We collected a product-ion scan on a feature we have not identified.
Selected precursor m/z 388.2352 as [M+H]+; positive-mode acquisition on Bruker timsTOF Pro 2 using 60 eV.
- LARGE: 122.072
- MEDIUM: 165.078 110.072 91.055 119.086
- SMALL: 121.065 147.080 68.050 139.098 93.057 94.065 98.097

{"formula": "C20H29N5O3", "smiles": "Cc1cccc(OCC(O)CN(C(=O)NCc2nnc3n2CCC3)C(C)C)c1"}
